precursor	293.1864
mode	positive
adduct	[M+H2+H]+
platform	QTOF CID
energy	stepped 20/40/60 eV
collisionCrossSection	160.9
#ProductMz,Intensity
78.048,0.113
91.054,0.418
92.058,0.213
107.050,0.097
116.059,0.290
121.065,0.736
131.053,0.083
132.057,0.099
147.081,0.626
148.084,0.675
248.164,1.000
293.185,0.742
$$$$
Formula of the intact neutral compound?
C16H22N2O3
Identify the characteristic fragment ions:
91.054 = benzyl/tropylium
Which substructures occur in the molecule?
amide, methoxy, tertiary amine, benzene ring, morpholine
SMILES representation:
COc1ccccc1C=CCN1CCOC(C)C1C(N)=O
Name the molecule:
(2R,3S)-4-[3-(2-methoxyphenyl)prop-2-en-1-yl]-2-methylmorpholine-3-carboxamide
